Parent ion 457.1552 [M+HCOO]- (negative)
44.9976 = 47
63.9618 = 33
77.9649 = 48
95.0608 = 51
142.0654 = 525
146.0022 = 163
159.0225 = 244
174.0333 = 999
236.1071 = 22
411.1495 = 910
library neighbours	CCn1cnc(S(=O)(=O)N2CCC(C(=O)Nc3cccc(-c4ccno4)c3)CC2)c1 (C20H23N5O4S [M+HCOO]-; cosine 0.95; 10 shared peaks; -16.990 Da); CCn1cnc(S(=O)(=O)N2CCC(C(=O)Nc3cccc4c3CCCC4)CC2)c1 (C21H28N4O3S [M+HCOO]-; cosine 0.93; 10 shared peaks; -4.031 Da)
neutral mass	412.1569
candidate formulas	C12H26FN8O3PS (-0.1 ppm), C21H30ClO4P (-0.1 ppm), C21H24N4O3S (+0.2 ppm); 80 CHNOPSFCl formulas within 5 ppm
formula	C21H24N4O3S
smiles	CCn1cnc(S(=O)(=O)N2CCC(C(=O)Nc3cccc4ccccc34)CC2)c1
name	1-[(1-ETHYL-1H-IMIDAZOL-4-YL)SULFONYL]-N-(NAPHTHALEN-1-YL)PIPERIDINE-4-CARBOXAMIDE
instrument	Orbitrap ID-X
collision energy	stepped or merged NCE 15/20/60
